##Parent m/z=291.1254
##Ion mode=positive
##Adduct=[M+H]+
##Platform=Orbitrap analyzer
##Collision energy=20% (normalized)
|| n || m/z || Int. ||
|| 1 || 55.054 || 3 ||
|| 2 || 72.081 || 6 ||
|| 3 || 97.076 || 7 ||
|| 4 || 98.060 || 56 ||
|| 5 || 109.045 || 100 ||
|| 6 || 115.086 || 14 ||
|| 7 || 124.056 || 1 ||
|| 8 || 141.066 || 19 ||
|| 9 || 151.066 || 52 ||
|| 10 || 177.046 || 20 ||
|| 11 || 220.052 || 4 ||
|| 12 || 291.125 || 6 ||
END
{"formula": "C14H15FN4O2", "smiles": "o1nc(Cc2ccc(F)cc2)nc1NC(=O)N1CCCC1", "name": "N-{3-[(4-fluorophenyl)methyl]-1,2,4-oxadiazol-5-yl}pyrrolidine-1-carboxamide"}
